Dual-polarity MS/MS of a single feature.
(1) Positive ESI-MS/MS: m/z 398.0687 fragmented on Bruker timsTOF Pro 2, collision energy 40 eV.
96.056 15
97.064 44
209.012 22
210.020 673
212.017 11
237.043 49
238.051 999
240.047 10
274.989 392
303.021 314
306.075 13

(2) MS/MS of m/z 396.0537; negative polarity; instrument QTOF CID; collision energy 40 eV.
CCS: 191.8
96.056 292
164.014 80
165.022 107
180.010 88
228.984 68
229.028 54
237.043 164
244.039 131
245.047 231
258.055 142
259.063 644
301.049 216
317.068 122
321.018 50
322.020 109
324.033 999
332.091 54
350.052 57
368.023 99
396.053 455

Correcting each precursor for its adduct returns 397.0614 from 398.0687 as [M+H]+, 397.0610 from 396.0537 as [M-H]-.
- What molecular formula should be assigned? C15H16ClN5O4S
- Assigned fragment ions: from the [M+H]+ precursor, 303.021 C11H12ClN2O4S+, 274.989 C9H8ClN2O4S+, 237.043 C11H10ClN2O2+
- Structure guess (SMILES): CCOC(=O)c1c(Cl)c2ncc(S(=O)(=O)Nc3ccnn3C)cc2n1C
